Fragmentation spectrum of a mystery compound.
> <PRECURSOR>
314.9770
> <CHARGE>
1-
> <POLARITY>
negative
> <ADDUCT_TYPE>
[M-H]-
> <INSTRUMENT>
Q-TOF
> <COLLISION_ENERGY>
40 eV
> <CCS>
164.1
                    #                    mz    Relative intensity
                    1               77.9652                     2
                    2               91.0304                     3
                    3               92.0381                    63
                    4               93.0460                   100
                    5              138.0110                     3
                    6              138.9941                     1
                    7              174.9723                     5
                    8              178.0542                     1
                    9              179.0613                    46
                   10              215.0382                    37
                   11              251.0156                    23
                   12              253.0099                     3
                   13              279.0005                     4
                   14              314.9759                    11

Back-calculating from [M-H]-, 314.9770 + 1.0073 yields a neutral mass of 315.9843 Da.
How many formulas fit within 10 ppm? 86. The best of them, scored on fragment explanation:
C12H10Cl2N2O2S +0.9 ppm, 100%
C8H11ClFN2O4PS -2.2 ppm, 100%
C9H11Cl2FN2O3S -2.8 ppm, 100%
C10H9ClN4O2S2 -4.0 ppm, 84%
Result: C12H10Cl2N2O2S (+0.9 ppm, RDBE 8). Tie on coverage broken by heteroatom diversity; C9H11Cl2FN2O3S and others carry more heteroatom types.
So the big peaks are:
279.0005 C12H8ClN2O2S-, loss of hydrogen chloride (ClH)
93.0460 C5H5N2-, loss of C7H4Cl2O2S
92.0381 C5H4N2-, loss of C7H5Cl2O2S
91.0304 C5H3N2-, loss of C7H6Cl2O2S
Structural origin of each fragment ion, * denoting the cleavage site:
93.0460 *Nc1ccncc1
92.0381 *Nc1ccncc1
91.0304 *Nc1ccncc1
Our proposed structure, Cc1cc(S(=O)(=O)Nc2ccncc2)c(Cl)cc1Cl, matches the formula C12H10Cl2N2O2S.
